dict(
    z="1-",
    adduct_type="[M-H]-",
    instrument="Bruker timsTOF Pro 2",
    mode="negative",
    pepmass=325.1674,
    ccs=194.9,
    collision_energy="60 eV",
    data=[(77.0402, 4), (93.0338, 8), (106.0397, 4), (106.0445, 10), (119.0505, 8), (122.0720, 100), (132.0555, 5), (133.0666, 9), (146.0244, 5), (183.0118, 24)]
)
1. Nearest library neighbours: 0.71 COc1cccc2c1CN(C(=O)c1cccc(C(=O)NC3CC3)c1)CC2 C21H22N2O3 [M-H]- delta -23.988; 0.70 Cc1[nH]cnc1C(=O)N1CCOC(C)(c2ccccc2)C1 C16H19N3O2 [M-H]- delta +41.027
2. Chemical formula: C18H22N4O2
3. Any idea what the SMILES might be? CCn1nc(NC(=O)C2NCCOc3ccccc32)cc1C1CC1
